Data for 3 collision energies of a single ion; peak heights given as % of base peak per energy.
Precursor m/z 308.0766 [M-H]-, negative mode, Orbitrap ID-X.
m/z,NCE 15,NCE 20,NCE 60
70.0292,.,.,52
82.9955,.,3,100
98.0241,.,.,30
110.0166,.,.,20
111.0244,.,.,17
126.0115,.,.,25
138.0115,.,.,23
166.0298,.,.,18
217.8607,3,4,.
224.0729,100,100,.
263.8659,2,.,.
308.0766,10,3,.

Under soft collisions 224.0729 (C11H11FNO3-) leads; under hard collisions 82.9955 (C4H3S-) leads.
{"fragments": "224.0729 C11H11FNO3-; 98.0241 C4H4NO2-; 82.9955 C4H3S-; 70.0292 C3H4NO-", "formula": "C15H16FNO3S", "smiles": "COc1ccc(C(=O)NCC(C)(O)c2cccs2)cc1F"}
